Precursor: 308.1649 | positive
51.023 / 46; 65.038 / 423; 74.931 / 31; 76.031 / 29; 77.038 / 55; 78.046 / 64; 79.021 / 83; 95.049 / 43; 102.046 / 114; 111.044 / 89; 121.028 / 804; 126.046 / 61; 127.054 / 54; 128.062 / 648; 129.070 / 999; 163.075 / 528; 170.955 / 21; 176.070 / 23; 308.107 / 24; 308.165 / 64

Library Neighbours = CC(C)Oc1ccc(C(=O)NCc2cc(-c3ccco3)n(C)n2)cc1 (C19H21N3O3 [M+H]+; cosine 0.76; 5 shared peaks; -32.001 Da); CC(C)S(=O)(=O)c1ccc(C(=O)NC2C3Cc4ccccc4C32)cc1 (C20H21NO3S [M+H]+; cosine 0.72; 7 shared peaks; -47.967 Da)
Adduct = [M+H-H2O]+
Neutral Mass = 325.1678
Formula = C20H23NO3
Fragments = 163.075 C10H11O2+, 129.070 C10H9+, 128.062 C10H8+, 121.028 C7H5O2+, 65.038 C5H5+
Diagnostic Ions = 77.038 = phenyl
Smiles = CC(C)Oc1ccc(C(=O)NCC2(O)Cc3ccccc3C2)cc1
Instrument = Orbitrap ID-X, MSn scans merged into one pseudo-MS2
Collision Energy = stepped or merged NCE 20/30/40/60
